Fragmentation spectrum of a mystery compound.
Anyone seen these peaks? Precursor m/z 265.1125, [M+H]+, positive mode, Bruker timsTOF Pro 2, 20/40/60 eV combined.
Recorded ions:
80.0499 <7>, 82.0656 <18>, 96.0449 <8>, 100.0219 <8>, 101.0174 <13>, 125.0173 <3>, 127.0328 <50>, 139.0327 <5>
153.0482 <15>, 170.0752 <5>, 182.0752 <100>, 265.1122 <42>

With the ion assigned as [M+H]+, the free molecule has mass 265.1125 - 1.0073 = 264.1052.
A 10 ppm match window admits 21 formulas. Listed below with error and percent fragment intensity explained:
C9H17FN4O2S -1.5 ppm, 100%
C12H16N4OS +2.8 ppm, 100%
C11H18ClFN2O2 +4.3 ppm, 91%
C10H18FN2O3P +5.0 ppm, 89%
C9H14F2N4O3 +6.9 ppm, 66%
Candidate C12H16N4OS preferred (+2.8 ppm, RDBE 7); candidates such as C9H17FN4O2S achieve the same coverage only with more heteroatom kinds.
MS2 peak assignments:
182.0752 C8H12N3S+, loss of C4H5NO
153.0482 C7H9N2S+, loss of C5H8N2O
127.0328 C5H7N2S+, loss of C7H10N2O
101.0174 C3H5N2S+, loss of C9H12N2O
96.0449 C5H6NO+, loss of C7H11N3S
82.0656 C5H8N+, loss of C7H9N3OS
80.0499 C5H6N+, loss of C7H11N3OS
Here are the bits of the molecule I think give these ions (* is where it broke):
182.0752 *CN1CCN(c2nccs2)CC1
153.0482 *CCN(CC*)c1nccs1
101.0174 *N(*)c1nccs1
96.0449 *Cc1ncc(C)o1
Conclusion: 1-[(5-methyl-1,3-oxazol-2-yl)methyl]-4-(1,3-thiazol-2-yl)piperazine, C12H16N4OS, Cc1cnc(CN2CCN(c3nccs3)CC2)o1.
